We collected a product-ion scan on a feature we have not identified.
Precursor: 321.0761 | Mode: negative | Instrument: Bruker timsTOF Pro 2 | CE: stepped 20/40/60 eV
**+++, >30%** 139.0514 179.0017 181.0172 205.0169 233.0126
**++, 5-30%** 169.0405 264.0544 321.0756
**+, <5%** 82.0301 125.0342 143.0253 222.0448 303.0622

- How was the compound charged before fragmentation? [M-H]-
- Candidate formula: C14H15ClN4O3
- SMILES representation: NC(=O)c1ccc(Cl)cc1NCc1cc(=O)n(C)c(=O)n1C
